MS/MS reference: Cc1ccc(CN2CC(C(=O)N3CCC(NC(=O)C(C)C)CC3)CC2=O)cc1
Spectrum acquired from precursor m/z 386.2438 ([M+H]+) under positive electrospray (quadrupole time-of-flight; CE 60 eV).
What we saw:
mz;rel. int.
77.0396;12
79.0553;12
103.0551;12
105.0704;100
CCS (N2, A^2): 194.3
